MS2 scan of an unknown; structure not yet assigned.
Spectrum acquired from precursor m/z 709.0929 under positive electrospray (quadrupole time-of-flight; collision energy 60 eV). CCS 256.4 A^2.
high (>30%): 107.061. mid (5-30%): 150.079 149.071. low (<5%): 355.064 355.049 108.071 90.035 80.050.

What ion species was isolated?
[2M+H]+
So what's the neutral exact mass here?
354.0441
Give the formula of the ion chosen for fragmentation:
C30H31Cl2N4O8S2+
What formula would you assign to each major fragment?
149.071 C8H9N2O+, 107.061 C6H7N2+
m/z 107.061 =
C6H7N2+
What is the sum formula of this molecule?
C15H15ClN2O4S
From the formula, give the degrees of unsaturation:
9
Which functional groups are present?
amide, methoxy, aniline nitrogen, sulfonamide, benzene ring, aryl chloride
What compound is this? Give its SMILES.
COc1cc(S(=O)(=O)Nc2ccc(NC(C)=O)cc2)ccc1Cl
Name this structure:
N-[4-(4-chloro-3-methoxybenzenesulfonamido)phenyl]acetamide
